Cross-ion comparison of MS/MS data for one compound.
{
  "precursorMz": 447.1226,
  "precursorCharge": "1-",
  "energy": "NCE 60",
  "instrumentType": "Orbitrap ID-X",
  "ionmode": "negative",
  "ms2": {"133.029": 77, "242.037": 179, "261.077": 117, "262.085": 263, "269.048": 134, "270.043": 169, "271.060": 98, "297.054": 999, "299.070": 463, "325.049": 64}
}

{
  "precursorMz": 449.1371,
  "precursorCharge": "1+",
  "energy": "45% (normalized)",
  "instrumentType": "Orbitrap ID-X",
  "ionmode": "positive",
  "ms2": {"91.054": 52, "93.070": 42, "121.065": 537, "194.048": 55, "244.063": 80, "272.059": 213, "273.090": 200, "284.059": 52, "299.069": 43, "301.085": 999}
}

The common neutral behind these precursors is 448.1299 from 447.1226 as [M-H]-, 448.1298 from 449.1371 as [M+H]+.
FORMULA: C24H21ClN4O3
FRAGMENTS: from the [M-H]- precursor, 299.070 C15H12ClN4O-; 297.054 C15H10ClN4O-; 270.043 C14H9ClN3O-; 269.048 C15H10ClN2O-; 261.077 C15H9N4O-
SMILES: c1ccc(Cl)c(-c2cc3nc4c(c(=O)n3[nH]2)CCN(C(=O)Cc2ccccc2OC)C4)c1
